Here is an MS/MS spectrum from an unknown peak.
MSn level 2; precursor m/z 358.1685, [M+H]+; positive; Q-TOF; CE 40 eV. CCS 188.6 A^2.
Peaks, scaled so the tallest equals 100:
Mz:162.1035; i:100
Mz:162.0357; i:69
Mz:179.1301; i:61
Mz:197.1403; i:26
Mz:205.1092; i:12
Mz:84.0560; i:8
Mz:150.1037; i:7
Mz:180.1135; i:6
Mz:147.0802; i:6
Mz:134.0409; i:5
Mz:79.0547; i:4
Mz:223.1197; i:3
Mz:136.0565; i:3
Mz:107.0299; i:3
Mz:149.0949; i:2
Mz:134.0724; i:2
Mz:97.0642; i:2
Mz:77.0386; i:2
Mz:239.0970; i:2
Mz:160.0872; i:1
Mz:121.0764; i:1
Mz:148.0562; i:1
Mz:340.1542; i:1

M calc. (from [M+H]+): 358.1685 - 1.0073 = 357.1612 Da
Mass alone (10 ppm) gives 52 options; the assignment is C18H20FN5O2, error +3.1 ppm, RDBE 11.
Observed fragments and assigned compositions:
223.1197 C10H15N4O2+, loss of C8H6FN
180.1135 C9H14N3O+, loss of C9H7FN2O
162.0357 C9H5FNO+, loss of C9H16N4O
134.0409 C8H5FN+, loss of C10H16N4O2
84.0560 C3H6N3+, loss of C15H15FN2O2
79.0547 C6H7+, loss of C12H14FN5O2
Proposed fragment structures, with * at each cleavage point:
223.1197 *C(=O)NCC1CC(c2nncn2C)CC1O
180.1135 *CC1CC(c2nncn2C)CC1O
162.0357 *C(=O)c1cc2cc(F)ccc2[nH]1
134.0409 *c1cc2cc(F)ccc2[nH]1
Result: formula C18H20FN5O2, SMILES Cn1cnnc1C1CC(O)C(CNC(=O)c2cc3cc(F)ccc3[nH]2)C1
Why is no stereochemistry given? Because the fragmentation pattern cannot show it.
